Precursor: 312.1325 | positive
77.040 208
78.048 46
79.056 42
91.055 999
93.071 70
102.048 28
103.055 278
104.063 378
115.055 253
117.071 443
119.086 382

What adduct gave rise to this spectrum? [M+H]+
Which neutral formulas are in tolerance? C12H17F4N3O2 (-1.5 ppm), C15H16F3N3O (+2.2 ppm), C10H17N9OS (-7.9 ppm); 36 CHNOPSFCl formulas within 10 ppm
Anyone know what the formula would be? C15H16F3N3O
Molecular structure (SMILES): Cc1ccccc1CCNC(=O)Cn1ccc(C(F)(F)F)n1
Which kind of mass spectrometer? Bruker timsTOF Pro 2
Collision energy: 60 eV
CCS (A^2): 166.9
